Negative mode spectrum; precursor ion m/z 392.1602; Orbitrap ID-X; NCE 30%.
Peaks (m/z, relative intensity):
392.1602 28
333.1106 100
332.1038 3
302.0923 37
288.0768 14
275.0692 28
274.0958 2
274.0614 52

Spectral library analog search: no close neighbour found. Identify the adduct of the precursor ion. [M-H]-. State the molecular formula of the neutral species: C22H23N3O4. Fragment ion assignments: 302.0923 C18H12N3O2-, 288.0768 C17H10N3O2-, 274.0614 C16H8N3O2-. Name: Erlotinib. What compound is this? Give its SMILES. C#Cc1cccc(Nc2ncnc3cc(OCCOC)c(OCCOC)cc23)c1.
